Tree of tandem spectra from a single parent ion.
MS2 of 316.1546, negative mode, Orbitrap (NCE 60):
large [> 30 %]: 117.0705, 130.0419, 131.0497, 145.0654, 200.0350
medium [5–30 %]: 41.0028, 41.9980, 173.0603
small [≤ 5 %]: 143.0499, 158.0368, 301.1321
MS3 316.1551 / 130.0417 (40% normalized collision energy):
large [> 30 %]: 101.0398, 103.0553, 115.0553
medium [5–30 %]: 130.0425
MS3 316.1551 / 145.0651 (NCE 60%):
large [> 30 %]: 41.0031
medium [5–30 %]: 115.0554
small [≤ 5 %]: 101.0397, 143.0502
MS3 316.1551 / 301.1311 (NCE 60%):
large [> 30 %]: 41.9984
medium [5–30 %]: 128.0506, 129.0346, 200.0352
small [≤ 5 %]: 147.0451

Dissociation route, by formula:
C18H22NO4-, minus C9H16NO3 gives C9H6O-
C18H22NO4-, minus C8H13NO3 gives C10H9O-
C18H22NO4-, minus CH3 gives C17H19NO4-
1. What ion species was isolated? [M-H]-
2. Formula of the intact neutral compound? C18H23NO4
3. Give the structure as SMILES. C(CCN1C(=O)C(O)=C(C(C)=O)C1c1ccccc1)OC(C)C
